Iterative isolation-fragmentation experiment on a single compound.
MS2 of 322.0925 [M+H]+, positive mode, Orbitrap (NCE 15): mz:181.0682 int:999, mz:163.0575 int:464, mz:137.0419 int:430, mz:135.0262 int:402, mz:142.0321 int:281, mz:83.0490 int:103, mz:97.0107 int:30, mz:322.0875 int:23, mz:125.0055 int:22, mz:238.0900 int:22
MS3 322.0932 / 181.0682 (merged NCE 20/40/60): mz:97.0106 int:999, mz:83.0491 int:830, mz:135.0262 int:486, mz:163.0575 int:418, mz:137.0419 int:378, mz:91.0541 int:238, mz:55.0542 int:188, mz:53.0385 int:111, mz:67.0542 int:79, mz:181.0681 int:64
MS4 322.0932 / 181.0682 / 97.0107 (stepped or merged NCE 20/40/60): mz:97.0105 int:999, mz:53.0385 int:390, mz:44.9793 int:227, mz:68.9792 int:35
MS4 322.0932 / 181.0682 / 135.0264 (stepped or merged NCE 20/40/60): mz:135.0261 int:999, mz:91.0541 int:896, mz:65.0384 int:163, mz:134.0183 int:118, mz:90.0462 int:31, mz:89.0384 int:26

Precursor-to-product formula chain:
C16H20NO2S2+, minus C6H7NOS gives C10H13OS+, minus C5H8O gives C5H5S+
C16H20NO2S2+, minus C6H7NOS gives C10H13OS+, minus C2H6O gives C8H7S+
{"formula": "C16H19NO2S2", "smiles": "O=C(NC(c1cccs1)C1CCOCC1)c1cc(C)cs1"}
